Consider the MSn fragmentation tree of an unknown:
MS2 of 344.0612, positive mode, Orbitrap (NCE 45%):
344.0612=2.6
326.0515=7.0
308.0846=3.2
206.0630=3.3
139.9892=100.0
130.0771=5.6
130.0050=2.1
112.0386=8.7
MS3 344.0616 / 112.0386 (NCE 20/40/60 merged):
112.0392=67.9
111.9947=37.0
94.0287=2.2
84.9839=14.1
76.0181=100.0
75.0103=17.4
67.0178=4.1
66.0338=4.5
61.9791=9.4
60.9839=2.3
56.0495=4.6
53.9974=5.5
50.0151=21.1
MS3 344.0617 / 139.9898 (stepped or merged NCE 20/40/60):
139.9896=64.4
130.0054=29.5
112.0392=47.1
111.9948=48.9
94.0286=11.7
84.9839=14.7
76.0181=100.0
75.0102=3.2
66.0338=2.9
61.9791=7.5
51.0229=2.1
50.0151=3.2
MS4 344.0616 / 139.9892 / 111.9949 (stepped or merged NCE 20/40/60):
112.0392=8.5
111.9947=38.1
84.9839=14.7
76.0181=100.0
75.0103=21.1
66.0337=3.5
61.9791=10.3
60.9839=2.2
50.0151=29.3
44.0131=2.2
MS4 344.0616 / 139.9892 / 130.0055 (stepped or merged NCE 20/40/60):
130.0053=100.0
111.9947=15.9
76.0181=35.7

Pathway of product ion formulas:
C17H15ClN3OS+, minus C11H12N2S gives C6H3ClNO+, minus CO gives C5H3ClN+
Question: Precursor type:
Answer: [M+H]+
Question: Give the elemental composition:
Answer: C17H14ClN3OS
Question: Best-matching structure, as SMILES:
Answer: Cc1ccc(-c2csc(NC(=O)c3cccnc3Cl)n2)c(C)c1
